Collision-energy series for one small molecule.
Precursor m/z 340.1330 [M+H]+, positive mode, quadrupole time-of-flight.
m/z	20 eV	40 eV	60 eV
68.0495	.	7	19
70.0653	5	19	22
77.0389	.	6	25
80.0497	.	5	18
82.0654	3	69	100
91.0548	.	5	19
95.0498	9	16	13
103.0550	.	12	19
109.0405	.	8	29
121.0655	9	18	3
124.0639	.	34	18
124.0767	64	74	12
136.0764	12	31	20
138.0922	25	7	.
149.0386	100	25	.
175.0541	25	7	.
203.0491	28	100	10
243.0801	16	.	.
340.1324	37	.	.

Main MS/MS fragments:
243.0801 C10H15N2O3S+, 138.0922 C8H12NO+, 136.0764 C8H10NO+, 124.0767 C7H10NO+, 124.0639 C6H8N2O+, 121.0655 C8H9O+, 103.0550 C8H7+, 95.0498 C6H7O+
Identify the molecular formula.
C15H21N3O4S
Give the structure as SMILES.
Cc1noc(C)c1C(C)NS(=O)(=O)N1CCCC1c1ccco1
